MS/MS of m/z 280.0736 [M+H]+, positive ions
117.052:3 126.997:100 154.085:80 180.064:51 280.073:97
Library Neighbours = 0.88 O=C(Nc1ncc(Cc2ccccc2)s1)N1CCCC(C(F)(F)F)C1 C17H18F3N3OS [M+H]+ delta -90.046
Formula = C10H12F3N3OS
Groups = urea, piperidine, thiazole, trifluoromethyl
Smiles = O=C(Nc1nccs1)N1CCC(C(F)(F)F)CC1
Name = N-(1,3-thiazol-2-yl)-4-(trifluoromethyl)piperidine-1-carboxamide
Instrument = Bruker timsTOF Pro 2
Collision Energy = 20 eV
